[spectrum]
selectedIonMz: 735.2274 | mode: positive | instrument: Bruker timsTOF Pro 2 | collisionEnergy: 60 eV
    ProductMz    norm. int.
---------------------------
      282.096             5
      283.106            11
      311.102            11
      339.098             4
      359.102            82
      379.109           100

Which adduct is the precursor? [2M+Na]+. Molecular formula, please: C16H18F2N2O5.
